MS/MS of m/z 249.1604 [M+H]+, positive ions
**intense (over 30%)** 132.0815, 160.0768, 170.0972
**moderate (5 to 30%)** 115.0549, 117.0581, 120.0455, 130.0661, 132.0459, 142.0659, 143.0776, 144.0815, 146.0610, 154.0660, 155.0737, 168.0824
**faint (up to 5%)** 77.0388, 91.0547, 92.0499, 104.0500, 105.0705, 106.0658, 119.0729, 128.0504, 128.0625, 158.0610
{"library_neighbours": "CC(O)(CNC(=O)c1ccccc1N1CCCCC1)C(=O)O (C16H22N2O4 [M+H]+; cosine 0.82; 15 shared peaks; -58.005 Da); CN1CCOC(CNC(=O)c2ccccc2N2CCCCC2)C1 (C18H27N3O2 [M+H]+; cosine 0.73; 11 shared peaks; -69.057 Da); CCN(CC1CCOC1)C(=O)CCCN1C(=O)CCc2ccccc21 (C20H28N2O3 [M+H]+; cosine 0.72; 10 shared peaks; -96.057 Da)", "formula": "C14H20N2O2", "precursor_ion": "C14H21N2O2+", "fragments": "170.0972 C12H12N+, 168.0824 C12H10N+, 160.0768 C10H10NO+, 142.0659 C10H8N+, 132.0815 C9H10N+, 130.0661 C9H8N+, 120.0455 C7H6NO+, 117.0581 C8H7N+", "groups": "amide, alcohol, aniline nitrogen, benzene ring", "smiles": "C1CCC1CNc1ccccc1C(=O)NCCO", "instrument": "Bruker timsTOF Pro 2", "collision_energy": "40 eV", "ccs": "160.9"}
